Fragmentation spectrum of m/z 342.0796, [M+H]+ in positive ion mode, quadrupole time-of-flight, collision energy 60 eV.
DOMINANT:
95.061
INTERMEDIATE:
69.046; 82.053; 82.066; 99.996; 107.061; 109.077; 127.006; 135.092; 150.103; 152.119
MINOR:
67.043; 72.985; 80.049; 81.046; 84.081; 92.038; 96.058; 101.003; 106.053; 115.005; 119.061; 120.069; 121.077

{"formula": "C13H16ClN5O2S", "precursor_ion": "C13H17ClN5O2S+", "fragments": "135.092 C8H11N2+; 95.061 C5H7N2+; 82.066 C5H8N+", "smiles": "Nc1ncc(Cl)cc1S(=O)(=O)N1CCC(c2ncc[nH]2)CC1"}
